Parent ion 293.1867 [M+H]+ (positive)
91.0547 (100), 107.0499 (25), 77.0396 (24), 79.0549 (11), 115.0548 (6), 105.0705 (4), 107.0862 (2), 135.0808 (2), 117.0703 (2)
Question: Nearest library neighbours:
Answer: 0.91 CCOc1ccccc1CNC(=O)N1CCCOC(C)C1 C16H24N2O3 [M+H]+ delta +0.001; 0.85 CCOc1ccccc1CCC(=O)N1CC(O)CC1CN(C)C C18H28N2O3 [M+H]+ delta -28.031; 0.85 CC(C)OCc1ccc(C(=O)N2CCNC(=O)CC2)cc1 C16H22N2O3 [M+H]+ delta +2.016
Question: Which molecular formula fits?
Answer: C16H24N2O3
Question: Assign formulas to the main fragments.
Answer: 107.0499 C7H7O+, 91.0547 C7H7+, 77.0396 C6H5+
Question: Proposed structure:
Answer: CCOc1ccccc1CN1CCN(CC(=O)O)C(C)C1
Question: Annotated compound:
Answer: 2-{4-[(2-ethoxyphenyl)methyl]-2-methylpiperazin-1-yl}acetic acid
Question: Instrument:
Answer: Bruker timsTOF Pro 2
Question: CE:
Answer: 60 eV
Question: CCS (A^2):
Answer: 165.2
